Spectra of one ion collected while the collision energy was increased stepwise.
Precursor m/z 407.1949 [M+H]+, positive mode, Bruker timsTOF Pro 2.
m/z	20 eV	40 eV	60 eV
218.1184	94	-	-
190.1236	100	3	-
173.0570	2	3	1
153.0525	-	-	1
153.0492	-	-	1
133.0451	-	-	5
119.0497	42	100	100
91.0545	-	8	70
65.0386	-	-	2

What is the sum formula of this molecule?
C22H25F3N2O2
Enter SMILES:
Cc1ccccc1C(=O)NC(C(=O)NC(C)c1cccc(C(F)(F)F)c1)C(C)C
